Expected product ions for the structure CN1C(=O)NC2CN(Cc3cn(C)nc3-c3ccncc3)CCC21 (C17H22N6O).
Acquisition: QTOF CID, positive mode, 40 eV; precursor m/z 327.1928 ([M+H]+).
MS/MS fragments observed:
104.050 = 2.6 | 131.062 = 6.1 | 144.074 = 2.4 | 145.077 = 4.5 | 155.061 = 2.6 |
156.067 = 2.8 | 157.065 = 9.6 | 171.080 = 3.8 | 172.088 = 100.0 | 174.103 = 2.6
CCS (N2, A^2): 172.7
